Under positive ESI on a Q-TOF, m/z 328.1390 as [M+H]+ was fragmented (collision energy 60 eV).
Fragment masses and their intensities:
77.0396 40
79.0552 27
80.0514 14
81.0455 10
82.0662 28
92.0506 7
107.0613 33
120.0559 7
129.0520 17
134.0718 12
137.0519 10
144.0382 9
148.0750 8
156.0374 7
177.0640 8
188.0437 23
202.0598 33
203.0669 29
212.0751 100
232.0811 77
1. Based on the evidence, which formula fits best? C14H16F3N5O
2. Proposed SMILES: Cc1c(NC2C=CC(CO)C2)nn2c(C(F)(F)F)nnc2c1C
